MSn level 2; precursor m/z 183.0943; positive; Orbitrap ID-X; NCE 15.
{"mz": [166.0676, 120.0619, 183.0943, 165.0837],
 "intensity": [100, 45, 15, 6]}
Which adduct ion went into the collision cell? [M+H]+. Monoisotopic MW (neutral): 182.0867. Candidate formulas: C7H16FO2P (-0.9 ppm), C6H12F2N2O2 (+1.9 ppm), C9H14N2S (-4.1 ppm), C11H15Cl (+4.4 ppm); 5 CHNOPSFCl formulas within 5 ppm. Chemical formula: C6H12F2N2O2. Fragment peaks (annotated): 166.0676 C6H10F2NO2+, 165.0837 C6H11F2N2O+, 120.0619 C5H8F2N+. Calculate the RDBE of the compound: 1. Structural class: Carboxylic acids and derivatives / Amino acids, peptides, and analogues. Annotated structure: NCCCC(N)(C(=O)O)C(F)F. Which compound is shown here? Eflornithine.
